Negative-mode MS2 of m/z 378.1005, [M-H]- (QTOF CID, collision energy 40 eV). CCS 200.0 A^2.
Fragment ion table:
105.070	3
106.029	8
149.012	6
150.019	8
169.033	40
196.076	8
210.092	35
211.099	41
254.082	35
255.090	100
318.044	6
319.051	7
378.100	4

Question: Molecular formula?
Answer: C18H21NO6S
Question: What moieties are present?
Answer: carboxylic acid, alcohol, aniline nitrogen, sulfonamide, benzene ring
Question: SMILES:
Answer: CCc1ccc(S(=O)(=O)Nc2ccc(C(=O)O)cc2OCCCO)cc1
